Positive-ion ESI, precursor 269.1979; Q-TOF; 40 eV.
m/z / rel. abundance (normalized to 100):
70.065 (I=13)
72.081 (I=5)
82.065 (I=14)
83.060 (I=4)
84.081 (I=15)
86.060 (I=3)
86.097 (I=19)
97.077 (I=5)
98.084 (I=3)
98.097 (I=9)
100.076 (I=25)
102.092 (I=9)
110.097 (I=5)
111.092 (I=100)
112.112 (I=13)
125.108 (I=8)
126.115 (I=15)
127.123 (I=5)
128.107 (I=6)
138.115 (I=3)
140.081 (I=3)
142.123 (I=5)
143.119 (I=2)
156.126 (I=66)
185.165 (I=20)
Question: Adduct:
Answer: [M+H]+
Question: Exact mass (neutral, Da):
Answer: 268.1899
Question: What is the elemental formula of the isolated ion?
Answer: C13H25N4O2+
Question: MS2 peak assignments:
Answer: 185.165 C10H21N2O+, 156.126 C8H16N2O+, 111.092 C6H11N2+, 100.076 C5H10NO+, 86.097 C5H12N+
Question: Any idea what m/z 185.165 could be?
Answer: C10H21N2O+
Question: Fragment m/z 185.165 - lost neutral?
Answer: C3H4N2O
Question: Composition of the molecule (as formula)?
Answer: C13H24N4O2
Question: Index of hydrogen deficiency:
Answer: 4
Question: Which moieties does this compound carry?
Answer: alcohol, tertiary amine, piperazine
Question: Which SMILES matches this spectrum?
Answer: CCC1CN(Cc2noc(C)n2)CCN1CC(C)O
